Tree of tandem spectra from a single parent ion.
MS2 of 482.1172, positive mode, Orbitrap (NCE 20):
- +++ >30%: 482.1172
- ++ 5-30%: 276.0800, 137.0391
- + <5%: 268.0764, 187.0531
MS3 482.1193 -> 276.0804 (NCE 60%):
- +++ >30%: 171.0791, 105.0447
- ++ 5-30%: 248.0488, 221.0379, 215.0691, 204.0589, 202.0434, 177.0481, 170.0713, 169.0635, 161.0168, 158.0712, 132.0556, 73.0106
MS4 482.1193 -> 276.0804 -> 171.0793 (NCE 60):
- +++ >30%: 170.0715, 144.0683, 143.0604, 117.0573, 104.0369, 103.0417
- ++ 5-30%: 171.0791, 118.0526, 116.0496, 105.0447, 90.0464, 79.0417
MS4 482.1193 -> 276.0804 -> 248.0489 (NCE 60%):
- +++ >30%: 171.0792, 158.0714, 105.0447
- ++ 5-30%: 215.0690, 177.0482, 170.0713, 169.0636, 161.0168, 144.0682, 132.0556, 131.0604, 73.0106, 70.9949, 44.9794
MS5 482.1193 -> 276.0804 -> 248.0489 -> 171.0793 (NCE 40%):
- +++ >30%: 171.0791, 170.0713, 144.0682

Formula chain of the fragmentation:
C24H21FN3O5S+ -(C11H7FO3)-> C13H14N3O2S+ -(C2H4)-> C11H10N3O2S+
Question: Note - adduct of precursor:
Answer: [M+H]+
Question: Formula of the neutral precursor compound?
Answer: C24H20FN3O5S
Question: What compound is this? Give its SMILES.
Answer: CCOC(=O)c1sc(N2C(=O)C(=O)C(=C(O)c3ccc(C)c(F)c3)C2c2cccnc2)nc1C
